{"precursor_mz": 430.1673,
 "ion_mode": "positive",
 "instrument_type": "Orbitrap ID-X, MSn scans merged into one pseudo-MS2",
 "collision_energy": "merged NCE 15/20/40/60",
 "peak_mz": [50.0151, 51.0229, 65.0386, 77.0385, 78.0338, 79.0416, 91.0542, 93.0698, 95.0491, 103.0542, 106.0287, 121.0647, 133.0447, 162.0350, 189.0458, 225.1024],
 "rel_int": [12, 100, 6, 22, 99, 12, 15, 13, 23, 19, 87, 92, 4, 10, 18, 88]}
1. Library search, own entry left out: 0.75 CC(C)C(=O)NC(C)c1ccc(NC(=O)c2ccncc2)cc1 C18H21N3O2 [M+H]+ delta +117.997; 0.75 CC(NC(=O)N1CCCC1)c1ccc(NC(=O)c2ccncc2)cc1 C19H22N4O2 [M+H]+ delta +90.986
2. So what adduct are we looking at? [M+H]+
3. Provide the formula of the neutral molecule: C24H20FN5O2
4. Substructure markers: 91.0542 = benzyl/tropylium, 77.0385 = phenyl
5. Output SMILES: CC(NC(=O)c1cn[nH]c1-c1ccccc1F)c1ccc(NC(=O)c2ccncc2)cc1
